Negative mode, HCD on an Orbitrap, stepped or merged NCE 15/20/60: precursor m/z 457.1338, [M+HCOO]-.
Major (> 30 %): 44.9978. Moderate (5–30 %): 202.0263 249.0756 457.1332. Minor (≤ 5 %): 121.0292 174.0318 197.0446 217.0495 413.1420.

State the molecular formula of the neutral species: C19H24O10. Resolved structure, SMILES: O(c1c(CCC(=O)OC)cc2ccoc2c1OC)C1OC(CO)C(O)C(O)C1O. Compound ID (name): Cnidioside B methyl ester.
